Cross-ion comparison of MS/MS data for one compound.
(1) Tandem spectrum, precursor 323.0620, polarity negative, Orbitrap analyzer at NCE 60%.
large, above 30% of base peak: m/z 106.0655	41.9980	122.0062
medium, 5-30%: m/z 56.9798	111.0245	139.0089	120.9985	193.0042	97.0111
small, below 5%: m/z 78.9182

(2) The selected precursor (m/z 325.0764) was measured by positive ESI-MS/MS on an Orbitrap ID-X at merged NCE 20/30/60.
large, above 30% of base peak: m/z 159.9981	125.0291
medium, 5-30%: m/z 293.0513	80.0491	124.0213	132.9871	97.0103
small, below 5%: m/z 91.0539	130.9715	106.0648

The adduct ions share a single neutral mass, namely 324.0693 from 323.0620 as [M-H]-; 324.0691 from 325.0764 as [M+H]+.
Neutral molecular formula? C15H17ClN2O2S
Key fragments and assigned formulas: from the [M-H]- precursor, 122.0062 C6H4NS-, 120.9985 C6H3NS-, 106.0655 C7H8N-, 97.0111 C5H5S-, 41.9980 CNO-
Annotation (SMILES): COC(CNC(=O)Nc1ccccc1C)c1ccc(Cl)s1
